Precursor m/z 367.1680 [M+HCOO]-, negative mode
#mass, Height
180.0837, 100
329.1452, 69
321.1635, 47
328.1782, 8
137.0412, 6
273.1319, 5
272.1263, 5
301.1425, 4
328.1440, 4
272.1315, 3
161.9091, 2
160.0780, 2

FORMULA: C17H23FN2O3
PRECURSOR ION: C18H24FN2O5-
GROUPS: urea, benzene ring, morpholine, aryl fluoride
SMILES: O=C(NCC1CCOCC1)N1CCOC(c2cccc(F)c2)C1
NAME: 2-(3-fluorophenyl)-N-[(oxan-4-yl)methyl]morpholine-4-carboxamide
INSTRUMENT: Bruker timsTOF Pro 2
COLLISION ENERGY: 20 eV
CCS: 190.0
